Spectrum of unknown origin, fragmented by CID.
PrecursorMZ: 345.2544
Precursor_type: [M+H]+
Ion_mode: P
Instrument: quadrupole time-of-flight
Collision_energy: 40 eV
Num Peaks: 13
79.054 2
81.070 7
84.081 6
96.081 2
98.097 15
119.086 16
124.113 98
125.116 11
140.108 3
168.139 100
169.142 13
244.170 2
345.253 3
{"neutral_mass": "344.2464", "fragments": "168.139 C10H18NO+; 124.113 C8H14N+; 119.086 C9H11+; 98.097 C6H12N+; 81.070 C6H9+", "formula": "C21H32N2O2", "smiles": "Cc1ccc(C)c(CC(=O)N(C)C2CCN(C3CCOCC3)CC2)c1", "name": "2-(2,5-dimethylphenyl)-N-methyl-N-[1-(oxan-4-yl)piperidin-4-yl]acetamide"}
